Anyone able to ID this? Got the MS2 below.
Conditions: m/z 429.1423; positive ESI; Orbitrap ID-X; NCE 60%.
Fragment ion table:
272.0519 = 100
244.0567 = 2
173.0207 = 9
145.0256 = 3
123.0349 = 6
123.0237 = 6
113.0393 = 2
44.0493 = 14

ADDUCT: [M+H]+
FORMULA: C23H19F3N2O3
SMILES: O=C(NCCOc1ccccc1)c1ccccc1NC(=O)c1ccccc1C(F)(F)F
